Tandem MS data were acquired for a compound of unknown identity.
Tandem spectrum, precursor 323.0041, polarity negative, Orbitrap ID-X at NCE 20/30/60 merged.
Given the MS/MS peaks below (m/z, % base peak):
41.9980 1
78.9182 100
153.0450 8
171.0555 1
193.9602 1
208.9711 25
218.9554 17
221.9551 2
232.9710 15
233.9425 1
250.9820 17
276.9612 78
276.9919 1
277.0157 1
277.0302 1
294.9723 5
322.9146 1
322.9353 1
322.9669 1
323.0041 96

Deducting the [M-H]- adduct from the precursor gives 323.0041 + 1.0073 = 324.0114 Da.
Allowing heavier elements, C13H13BrN2O3 fits at +1.3 ppm (RDBE 8).
Assign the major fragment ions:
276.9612 C11H6BrN2O2-, loss of ethanol (C2H6O)
250.9820 C10H8BrN2O-, loss of C3H4O2
232.9710 C10H6BrN2-, loss of C3H6O3
218.9554 C9H4BrN2-, loss of C4H8O3
208.9711 C8H6BrN2-, loss of C5H6O3
153.0450 C10H5N2-, loss of C3H7BrO3
78.9182 Br-, loss of C13H12N2O3; bromide
Structure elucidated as CCOC(=O)c1[nH]c2ccc(Br)cc2c1NC(C)=O; its formula is C13H13BrN2O3.
